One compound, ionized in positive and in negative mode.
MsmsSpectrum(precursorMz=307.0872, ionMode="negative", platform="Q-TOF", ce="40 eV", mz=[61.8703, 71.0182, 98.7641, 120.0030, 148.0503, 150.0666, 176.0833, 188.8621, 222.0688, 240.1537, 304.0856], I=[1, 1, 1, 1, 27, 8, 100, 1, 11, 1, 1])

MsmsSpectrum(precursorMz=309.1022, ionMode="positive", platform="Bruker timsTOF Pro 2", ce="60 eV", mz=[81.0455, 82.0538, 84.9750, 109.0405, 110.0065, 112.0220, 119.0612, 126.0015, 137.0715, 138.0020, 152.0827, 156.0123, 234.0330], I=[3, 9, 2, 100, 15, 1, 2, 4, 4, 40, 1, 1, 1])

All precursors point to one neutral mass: 308.0945 from 307.0872 as [M-H]-; 308.0949 from 309.1022 as [M+H]+.
- what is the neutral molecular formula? C13H16N4O3S
- Formula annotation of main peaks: from the [M+H]+ precursor, 138.0020 C6H4NOS+; 126.0015 C5H4NOS+; 110.0065 C5H4NS+; 109.0405 C5H5N2O+; 82.0538 C4H6N2+
- Inferred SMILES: CCn1nc(C)cc1C(=O)NCCc1nc(C(=O)O)cs1
- Name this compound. 2-{2-[(1-ethyl-3-methyl-1H-pyrazol-5-yl)formamido]ethyl}-1,3-thiazole-4-carboxylic acid
